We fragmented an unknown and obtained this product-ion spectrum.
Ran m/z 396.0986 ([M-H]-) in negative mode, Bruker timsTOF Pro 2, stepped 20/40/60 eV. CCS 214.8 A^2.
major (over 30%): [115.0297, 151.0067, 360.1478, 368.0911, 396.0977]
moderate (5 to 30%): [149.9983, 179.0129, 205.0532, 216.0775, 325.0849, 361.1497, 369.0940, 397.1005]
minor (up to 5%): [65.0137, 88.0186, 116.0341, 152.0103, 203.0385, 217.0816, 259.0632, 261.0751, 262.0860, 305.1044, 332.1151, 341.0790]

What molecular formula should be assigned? C18H16ClN7O2. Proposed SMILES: Cc1c(NC(=O)c2ccc(-n3cnnn3)cc2Cl)cccc1N1CCNC1=O.
